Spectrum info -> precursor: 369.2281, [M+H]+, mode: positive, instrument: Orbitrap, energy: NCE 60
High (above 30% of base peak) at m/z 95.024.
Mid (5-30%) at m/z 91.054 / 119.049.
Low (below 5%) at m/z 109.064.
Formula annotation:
C21H28N4O2
Substructures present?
amide, benzene ring, piperidine, pyrazole
Compound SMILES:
Cc1ccccc1C(=O)NC1CCN(C(=O)c2cnn(C(C)(C)C)c2)CC1
